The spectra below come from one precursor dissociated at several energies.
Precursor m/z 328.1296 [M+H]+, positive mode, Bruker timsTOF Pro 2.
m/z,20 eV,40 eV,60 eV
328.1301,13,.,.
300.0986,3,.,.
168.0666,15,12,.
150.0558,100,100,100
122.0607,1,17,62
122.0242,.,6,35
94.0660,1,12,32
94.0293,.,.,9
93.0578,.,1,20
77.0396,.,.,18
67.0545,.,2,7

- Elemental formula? C17H17N3O4
- Tentative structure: COc1ccc(-c2noc(-c3coc(C4CCC4)n3)n2)cc1OC
